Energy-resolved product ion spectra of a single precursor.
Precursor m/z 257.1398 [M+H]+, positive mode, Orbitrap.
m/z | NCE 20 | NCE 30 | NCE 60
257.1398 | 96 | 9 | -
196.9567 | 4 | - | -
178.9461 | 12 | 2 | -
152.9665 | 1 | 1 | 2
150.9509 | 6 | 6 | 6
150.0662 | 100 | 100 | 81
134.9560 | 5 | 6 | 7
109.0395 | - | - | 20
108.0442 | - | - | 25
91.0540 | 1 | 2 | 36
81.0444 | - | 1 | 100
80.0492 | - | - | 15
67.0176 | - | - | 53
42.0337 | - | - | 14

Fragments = 150.0662 C7H8N3O+; 91.0540 C7H7+; 42.0337 C2H4N+
Formula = C14H16N4O
Smiles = Cc1nc(N)nc(C)c1C(=O)NCc1ccccc1
